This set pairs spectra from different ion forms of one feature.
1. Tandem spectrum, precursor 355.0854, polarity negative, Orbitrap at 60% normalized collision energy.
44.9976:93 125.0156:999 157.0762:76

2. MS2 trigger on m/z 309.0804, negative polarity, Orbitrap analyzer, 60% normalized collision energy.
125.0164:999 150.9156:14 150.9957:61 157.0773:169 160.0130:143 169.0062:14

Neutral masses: 310.0872 from 355.0854 as [M+HCOO]-, 310.0877 from 309.0804 as [M-H]-.
Formula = C18H15ClN2O
Fragments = from the [M-H]- precursor, 157.0773 C10H9N2-; 150.9957 C8H4ClO-; 125.0164 C7H6Cl-
Smiles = Cc1ccc2c(NC(=O)Cc3ccc(Cl)cc3)cccc2n1
